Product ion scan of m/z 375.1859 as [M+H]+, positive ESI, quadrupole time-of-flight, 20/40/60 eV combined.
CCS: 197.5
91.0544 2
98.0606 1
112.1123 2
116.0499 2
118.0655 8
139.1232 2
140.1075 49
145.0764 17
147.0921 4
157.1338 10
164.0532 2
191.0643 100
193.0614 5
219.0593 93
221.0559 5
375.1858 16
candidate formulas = C14H29F3N4S2 (+0.1 ppm), C10H28FN8O2PS (+2.3 ppm), C19H26N4O2S (+2.6 ppm), C11H31ClN8S2 (-4.1 ppm), C16H22N8O3 (-7.7 ppm); 77 CHNOPSFCl formulas within 10 ppm
formula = C19H26N4O2S
fragments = 219.0593 C11H11N2OS+; 191.0643 C10H11N2S+; 157.1338 C8H17N2O+; 147.0921 C9H11N2+; 145.0764 C9H9N2+; 140.1075 C8H14NO+; 118.0655 C8H8N+
smiles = Cc1nc(SCC(=O)NCCN2CCCCCC2=O)c(C#N)c(C)c1C
